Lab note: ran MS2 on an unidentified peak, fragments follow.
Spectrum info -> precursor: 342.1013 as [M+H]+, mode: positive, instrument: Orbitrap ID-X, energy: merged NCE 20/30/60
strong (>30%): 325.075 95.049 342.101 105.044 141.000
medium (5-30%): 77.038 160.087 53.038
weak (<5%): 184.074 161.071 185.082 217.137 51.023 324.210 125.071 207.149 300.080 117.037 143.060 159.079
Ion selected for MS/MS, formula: C16H16N5O2S+. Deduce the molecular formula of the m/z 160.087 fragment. C9H10N3+. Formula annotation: C16H15N5O2S. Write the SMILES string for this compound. Cc1nc(NC(N)=NS(=O)(=O)c2ccccc2)nc2ccccc12. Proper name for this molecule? 2-(benzenesulfonyl)-1-(4-methylquinazolin-2-yl)guanidine.
